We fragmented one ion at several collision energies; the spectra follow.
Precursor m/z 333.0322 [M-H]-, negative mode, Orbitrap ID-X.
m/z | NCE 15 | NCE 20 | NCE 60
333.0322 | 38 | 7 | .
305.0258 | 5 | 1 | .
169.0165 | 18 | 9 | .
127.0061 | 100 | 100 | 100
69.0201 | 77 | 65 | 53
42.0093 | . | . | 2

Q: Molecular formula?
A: C13H11ClN6OS
Q: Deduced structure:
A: O=C(CC(c1ccsc1)n1cnnn1)Nc1ccc(Cl)cn1
